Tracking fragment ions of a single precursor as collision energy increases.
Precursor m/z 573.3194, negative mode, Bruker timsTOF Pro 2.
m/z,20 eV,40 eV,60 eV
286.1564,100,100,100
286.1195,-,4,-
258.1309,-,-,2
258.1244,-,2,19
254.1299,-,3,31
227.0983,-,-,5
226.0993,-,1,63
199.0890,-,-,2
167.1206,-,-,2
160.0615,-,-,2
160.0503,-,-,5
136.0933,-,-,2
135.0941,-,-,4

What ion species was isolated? [2M-H]-
What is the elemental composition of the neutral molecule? C16H21N3O2
Structure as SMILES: COCCC1(CNc2nc3ccccc3c(=O)[nH]2)CCC1
